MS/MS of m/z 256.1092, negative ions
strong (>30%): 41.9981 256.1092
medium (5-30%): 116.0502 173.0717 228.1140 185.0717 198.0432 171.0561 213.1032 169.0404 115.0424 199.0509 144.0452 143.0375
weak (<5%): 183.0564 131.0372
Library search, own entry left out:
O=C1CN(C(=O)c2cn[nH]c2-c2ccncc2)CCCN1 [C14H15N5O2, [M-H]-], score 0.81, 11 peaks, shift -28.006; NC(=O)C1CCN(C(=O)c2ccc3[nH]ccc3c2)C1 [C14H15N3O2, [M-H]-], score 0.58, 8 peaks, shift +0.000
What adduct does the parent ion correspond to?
[M-H]-
Deduce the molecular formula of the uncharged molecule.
C14H15N3O2
Neutral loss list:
CO (carbon monoxide) to 228.1140
Molecular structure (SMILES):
O=C1CN(C(=O)c2ccc3cc[nH]c3c2)CCCN1
Instrument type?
Orbitrap ID-X
Which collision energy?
45% (normalized)
